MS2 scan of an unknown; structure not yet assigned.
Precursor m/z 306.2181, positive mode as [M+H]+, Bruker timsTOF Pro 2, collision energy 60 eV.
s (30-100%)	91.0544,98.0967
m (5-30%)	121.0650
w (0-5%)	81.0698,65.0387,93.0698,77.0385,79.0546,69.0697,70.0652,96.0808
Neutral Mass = 305.2103
Precursor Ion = C17H28N3O2+
Fragments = 121.0650 C8H9O+; 98.0967 C6H12N+; 91.0544 C7H7+; 81.0698 C6H9+; 65.0387 C5H5+
Diagnostic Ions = 91.0544 = benzyl/tropylium, 77.0385 = phenyl
Formula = C17H27N3O2
Rdbe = 6
Groups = methoxy, tertiary amine, urea, benzene ring, piperidine
Smiles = COc1ccccc1CNC(=O)N1CCCCC1CN(C)C
Name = 2-[(dimethylamino)methyl]-N-[(2-methoxyphenyl)methyl]piperidine-1-carboxamide
